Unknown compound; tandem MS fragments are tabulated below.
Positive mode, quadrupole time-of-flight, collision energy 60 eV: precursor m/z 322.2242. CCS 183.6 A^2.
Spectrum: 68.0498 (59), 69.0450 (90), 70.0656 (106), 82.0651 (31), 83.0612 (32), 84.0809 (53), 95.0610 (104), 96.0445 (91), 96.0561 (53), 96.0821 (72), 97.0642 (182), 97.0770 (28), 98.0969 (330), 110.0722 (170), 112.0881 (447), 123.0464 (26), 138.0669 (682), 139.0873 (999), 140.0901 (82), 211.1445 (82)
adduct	[M+H]+
neutral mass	321.2165
formula	C16H27N5O2
rdbe	6
smiles	Cc1cc(NC(=O)NC2CCN(CC3CCOC3)CC2)n(C)n1
